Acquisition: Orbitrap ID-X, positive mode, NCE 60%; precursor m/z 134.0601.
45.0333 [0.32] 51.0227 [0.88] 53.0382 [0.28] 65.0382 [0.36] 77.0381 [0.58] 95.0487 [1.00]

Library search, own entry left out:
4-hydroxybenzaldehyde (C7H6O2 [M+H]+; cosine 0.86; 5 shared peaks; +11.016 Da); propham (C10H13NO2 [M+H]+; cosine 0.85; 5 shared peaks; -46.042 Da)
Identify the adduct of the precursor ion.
[M+H-2H2O]+
Monoisotopic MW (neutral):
169.0739
Composition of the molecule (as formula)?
C8H11NO3
Chemical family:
Pyridines and derivatives / Pyridoxines
Biosynthesis-based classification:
Alkaloids > Nicotinic acid alkaloids > Pyridine alkaloids
Which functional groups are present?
alcohol; pyridine
Resolved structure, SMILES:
Cc1ncc(CO)c(CO)c1O
Record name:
pyridoxine
